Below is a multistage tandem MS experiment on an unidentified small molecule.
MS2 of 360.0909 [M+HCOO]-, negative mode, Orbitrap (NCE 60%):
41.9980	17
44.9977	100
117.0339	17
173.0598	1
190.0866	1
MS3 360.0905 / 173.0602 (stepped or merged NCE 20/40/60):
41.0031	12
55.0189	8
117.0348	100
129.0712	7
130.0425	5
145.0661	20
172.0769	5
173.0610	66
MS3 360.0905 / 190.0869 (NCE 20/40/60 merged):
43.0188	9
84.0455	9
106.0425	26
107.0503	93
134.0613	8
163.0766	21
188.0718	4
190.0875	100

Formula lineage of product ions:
C18H18NO5S-, minus C7H9NO3S gives C11H9O2-
C18H18NO5S-, minus C7H6O3S gives C11H12NO2-
Q: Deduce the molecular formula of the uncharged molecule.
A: C17H17NO3S
Q: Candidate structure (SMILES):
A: O=C(Cc1cccs1)NCCC(O)c1cc2ccccc2o1
